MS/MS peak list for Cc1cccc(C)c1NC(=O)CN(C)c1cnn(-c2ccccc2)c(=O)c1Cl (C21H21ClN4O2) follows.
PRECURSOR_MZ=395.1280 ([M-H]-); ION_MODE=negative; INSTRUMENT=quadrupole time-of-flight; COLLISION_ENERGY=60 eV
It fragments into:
120.0815 999 C8H10N-
191.1190 398 C11H15N2O-
184.0645 335
183.0573 309 C11H7N2O-
173.1083 267 C11H13N2-
206.0704 124
141.0456 121 C9H5N2-
199.0870 91 C12H11N2O-
146.0616 88 C9H8NO-
171.0925 74 C11H11N2-
155.0627 74
130.0645 73 C9H8N-
